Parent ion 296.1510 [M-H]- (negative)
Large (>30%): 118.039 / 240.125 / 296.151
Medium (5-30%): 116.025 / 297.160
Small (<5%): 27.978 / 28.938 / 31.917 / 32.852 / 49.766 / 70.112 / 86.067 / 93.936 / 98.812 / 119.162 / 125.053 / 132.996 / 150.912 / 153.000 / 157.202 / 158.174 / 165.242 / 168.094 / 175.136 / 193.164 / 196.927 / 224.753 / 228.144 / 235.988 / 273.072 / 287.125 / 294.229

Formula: C16H19N5O
Fragments: 240.125 C13H14N5-; 118.039 C6H4N3-; 116.025 C6H2N3-
Groups: nitrile, pyridine
Smiles: CCc1nnc(CC2CCC(Nc3ccc(C#N)cn3)C2)o1
Name: 6-{[(1S,3R)-3-[(5-ethyl-1,3,4-oxadiazol-2-yl)methyl]cyclopentyl]amino}pyridine-3-carbonitrile
Instrument: Bruker timsTOF Pro 2
Collision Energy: stepped 20/40/60 eV
Ccs: 187.8
